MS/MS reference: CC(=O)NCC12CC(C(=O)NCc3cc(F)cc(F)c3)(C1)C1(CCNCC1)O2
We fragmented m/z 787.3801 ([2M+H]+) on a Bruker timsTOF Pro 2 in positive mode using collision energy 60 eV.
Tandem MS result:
146.099[39%];
162.093[41%];
174.091[81%] (C11H12NO+);
178.124[44%];
191.118[34%] (C11H15N2O+);
347.156[100%] (C19H21F2N2O2+);
365.167[89%] (C19H23F2N2O3+);
376.184[80%] (C20H24F2N3O2+)
Collision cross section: 284.7
